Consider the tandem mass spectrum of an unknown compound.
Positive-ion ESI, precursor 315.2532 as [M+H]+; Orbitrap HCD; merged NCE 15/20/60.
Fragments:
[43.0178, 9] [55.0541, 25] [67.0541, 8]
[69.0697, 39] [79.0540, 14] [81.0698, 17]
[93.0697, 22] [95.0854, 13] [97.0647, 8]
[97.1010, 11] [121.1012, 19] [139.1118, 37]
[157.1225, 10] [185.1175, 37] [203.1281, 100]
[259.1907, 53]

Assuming [M+H]+, subtracting the adduct gives 315.2532 - 1.0073 = 314.2459 Da for the neutral.
With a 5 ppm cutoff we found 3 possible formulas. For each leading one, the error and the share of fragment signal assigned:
C18H34O4 +0.7 ppm, 87%
C9H28F2N10 -2.3 ppm, 0%
C19H30N4 -3.6 ppm, 40%
Note: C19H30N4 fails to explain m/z 185.1175, but C18H34O4 accounts for it as C10H17O3+.
Going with C18H34O4 here - most fragments fit it, +0.7 ppm off, RDBE 2.
The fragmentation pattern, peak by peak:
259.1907 C14H27O4+, loss of butene (C4H8)
203.1281 C10H19O4+, loss of C8H16
185.1175 C10H17O3+, loss of C8H18O
139.1118 C9H15O+, loss of C9H20O3
93.0697 C7H9+, loss of C11H26O4
69.0697 C5H9+, loss of C13H26O4
55.0541 C4H7+, loss of C14H28O4
Substructures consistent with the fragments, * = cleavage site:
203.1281 *OC(=O)CCCCCCCCC(=O)O*
The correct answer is Dibutyl sebacate, C18H34O4, SMILES CCCCOC(=O)CCCCCCCCC(=O)OCCCC.
Class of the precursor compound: Fatty acid esters
